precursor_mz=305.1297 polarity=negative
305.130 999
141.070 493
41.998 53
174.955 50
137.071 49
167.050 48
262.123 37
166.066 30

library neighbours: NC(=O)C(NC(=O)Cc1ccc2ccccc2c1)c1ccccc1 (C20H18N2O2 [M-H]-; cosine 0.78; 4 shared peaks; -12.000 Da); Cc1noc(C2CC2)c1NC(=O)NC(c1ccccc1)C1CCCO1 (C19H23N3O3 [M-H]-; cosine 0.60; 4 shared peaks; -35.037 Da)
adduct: [M-H]-
neutral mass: 306.1368
formula: C19H18N2O2
fragments: 167.050 C12H7O-; 166.066 C12H8N-; 141.070 C11H9-; 137.071 C7H9N2O-; 41.998 CNO-
diagnostic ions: 41.998 = cyanate
smiles: O=C(Cc1cccc2ccccc12)Nc1onc2c1CCCC2
instrument: Orbitrap ID-X
collision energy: NCE 20%
